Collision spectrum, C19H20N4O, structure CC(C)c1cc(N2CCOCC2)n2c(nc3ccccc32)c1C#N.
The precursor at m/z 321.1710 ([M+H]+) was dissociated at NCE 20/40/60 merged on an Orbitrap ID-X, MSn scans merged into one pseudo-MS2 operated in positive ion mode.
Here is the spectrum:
208.087=29 245.082=31 247.098=63 248.106=29 250.121=43 261.113=222 262.121=69 263.129=101 277.145=54 305.140=120 306.147=53 321.171=1000
